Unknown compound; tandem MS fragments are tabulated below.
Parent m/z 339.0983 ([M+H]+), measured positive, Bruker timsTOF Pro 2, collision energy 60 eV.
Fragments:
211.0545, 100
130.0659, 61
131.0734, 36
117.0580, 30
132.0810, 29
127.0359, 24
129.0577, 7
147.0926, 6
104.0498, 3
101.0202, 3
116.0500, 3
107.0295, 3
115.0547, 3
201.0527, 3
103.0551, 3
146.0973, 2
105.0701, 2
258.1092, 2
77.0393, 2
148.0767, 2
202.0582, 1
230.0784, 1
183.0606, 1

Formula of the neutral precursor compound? C16H16F2N2O2S. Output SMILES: NS(=O)(=O)c1ccc2c(c1)N(Cc1cc(F)cc(F)c1)CCC2.
